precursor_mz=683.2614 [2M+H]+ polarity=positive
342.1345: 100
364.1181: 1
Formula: C19H19NO5
Instrument: Bruker timsTOF Pro 2
Collision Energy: 20 eV
Ccs: 254.8
